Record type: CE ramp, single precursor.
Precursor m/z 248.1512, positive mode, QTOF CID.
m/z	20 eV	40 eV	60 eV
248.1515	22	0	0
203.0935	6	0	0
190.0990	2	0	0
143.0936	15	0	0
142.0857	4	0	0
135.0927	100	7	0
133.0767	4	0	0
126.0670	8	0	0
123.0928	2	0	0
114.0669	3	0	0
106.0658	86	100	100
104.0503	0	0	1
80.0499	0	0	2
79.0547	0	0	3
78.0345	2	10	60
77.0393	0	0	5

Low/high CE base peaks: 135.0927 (C8H11N2+) / 106.0658 (C7H8N+).
{"adduct": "[M+H]+", "fragments": "143.0936 C5H11N4O+; 135.0927 C8H11N2+; 106.0658 C7H8N+; 78.0345 C5H4N+", "formula": "C12H17N5O", "smiles": "CC(NCc1nc(N(C)C)no1)c1ccccn1"}
